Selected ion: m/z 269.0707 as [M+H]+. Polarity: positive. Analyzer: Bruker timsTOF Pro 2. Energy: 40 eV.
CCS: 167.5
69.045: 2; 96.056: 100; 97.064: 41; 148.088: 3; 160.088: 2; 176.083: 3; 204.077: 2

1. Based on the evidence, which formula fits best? C10H12N4O3S
2. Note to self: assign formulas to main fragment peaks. 96.056 C4H6N3+
3. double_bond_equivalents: 7
4. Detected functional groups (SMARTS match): sulfonamide; benzene ring
5. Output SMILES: Cn1ncnc1COc1ccc(S(N)(=O)=O)cc1
